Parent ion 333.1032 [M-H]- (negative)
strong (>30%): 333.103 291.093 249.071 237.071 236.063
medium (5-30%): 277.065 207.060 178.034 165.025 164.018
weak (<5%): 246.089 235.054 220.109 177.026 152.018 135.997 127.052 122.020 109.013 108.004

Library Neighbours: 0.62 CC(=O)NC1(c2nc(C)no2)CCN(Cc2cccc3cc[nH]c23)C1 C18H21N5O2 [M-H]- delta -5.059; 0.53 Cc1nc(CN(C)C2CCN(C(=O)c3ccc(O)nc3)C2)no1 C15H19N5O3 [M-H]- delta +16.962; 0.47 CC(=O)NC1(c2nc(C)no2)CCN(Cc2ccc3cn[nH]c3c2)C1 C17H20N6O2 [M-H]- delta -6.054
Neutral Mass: 334.1100
Formula: C15H18N4O3S
Precursor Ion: C15H17N4O3S-
Fragments: 291.093 C13H15N4O2S-; 249.071 C12H13N2O2S-; 236.063 C11H12N2O2S-
Groups: amide; thioether; benzene ring
Smiles: CC(=O)NCCNC(=O)c1ccc(SCc2nc(C)no2)cc1
Instrument: Bruker timsTOF Pro 2
Collision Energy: 20 eV
Ccs: 186.2
